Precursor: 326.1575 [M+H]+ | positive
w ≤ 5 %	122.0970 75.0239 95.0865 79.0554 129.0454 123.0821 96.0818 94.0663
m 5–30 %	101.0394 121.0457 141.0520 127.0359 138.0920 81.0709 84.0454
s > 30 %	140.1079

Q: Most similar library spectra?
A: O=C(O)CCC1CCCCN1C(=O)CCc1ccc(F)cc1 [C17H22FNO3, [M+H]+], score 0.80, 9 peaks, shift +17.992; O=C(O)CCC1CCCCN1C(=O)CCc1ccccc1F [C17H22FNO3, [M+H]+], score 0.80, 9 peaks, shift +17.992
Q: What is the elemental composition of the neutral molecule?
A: C17H21F2NO3
Q: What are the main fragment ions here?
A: 141.0520 C8H7F2+; 140.1079 C8H14NO+; 127.0359 C7H5F2+; 95.0865 C7H11+; 84.0454 C4H6NO+; 81.0709 C6H9+
Q: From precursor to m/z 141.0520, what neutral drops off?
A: C9H15NO3
Q: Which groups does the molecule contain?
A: carboxylic acid; amide; benzene ring; piperidine; aryl fluoride
Q: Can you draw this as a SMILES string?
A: O=C(O)CCC1CCCCN1C(=O)CCc1cc(F)ccc1F
Q: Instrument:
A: Bruker timsTOF Pro 2
Q: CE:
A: 60 eV
Q: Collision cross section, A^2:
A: 169.3
